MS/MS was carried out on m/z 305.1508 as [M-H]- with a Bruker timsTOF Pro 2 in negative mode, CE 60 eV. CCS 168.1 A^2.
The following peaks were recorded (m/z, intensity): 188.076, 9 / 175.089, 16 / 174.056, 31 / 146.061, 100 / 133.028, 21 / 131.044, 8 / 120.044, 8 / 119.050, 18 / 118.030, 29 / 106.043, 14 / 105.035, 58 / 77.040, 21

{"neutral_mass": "306.1580", "precursor_ion": "C16H21N2O4-", "fragments": "174.056 C10H8NO2-; 146.061 C9H8NO-; 133.028 C8H5O2-; 118.030 C7H4NO-; 105.035 C7H5O-", "formula": "C16H22N2O4", "rdbe": "7", "groups": "carboxylic acid, amide, methoxy, tertiary amine, benzene ring, piperazine", "smiles": "COc1ccc(CC(=O)N2CCN(CCC(=O)O)CC2)cc1"}
